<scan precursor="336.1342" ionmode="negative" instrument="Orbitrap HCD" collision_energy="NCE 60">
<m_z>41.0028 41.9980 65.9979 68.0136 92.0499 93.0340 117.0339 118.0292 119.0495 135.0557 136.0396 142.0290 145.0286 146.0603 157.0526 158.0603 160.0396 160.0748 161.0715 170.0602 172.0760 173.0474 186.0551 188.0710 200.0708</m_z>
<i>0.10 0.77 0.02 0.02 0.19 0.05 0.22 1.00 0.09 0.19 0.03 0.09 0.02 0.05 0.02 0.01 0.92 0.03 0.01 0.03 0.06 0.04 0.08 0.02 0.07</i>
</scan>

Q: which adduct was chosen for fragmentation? [M-H]-. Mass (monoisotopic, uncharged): 337.1426. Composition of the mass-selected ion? C19H18N3O3-. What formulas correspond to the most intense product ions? 160.0396 C9H6NO2-, 118.0292 C7H4NO-, 41.9980 CNO-. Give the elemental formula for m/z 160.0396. C9H6NO2-. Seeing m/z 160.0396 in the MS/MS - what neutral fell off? C10H12N2O. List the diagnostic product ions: 41.9980 = cyanate. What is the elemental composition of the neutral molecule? C19H19N3O3. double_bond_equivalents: 12. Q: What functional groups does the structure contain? amide, aniline nitrogen, benzene ring, pyridine. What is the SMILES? Cc1ccc(C(=O)NCCCNc2cc(=O)oc3ccccc23)cn1.
